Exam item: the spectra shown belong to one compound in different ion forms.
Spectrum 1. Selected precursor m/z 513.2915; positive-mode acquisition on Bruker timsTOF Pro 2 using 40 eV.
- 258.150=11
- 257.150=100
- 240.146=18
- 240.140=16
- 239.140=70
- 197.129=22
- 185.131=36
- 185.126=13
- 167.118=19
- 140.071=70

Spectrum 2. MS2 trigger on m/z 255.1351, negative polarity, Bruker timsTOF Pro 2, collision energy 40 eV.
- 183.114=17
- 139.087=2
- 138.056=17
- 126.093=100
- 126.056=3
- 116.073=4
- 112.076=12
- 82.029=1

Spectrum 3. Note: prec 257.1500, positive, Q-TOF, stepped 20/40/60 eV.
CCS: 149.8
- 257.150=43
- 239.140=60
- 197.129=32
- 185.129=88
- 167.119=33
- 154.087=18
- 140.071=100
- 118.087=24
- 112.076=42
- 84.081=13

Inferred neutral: 256.1421 from 513.2915 as [2M+H]+, 256.1424 from 255.1351 as [M-H]-, 256.1427 from 257.1500 as [M+H]+
Molecular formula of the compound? C12H20N2O4
MS2 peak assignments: from the [M-H]- precursor, 183.114 C9H15N2O2-, 138.056 C7H8NO2-, 126.093 C7H12NO-, 116.073 C5H10NO2-, 112.076 C6H10NO-
Candidate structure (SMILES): N(CC)(CCC(=O)O)C(=O)C1CCN(C)C(=O)C1
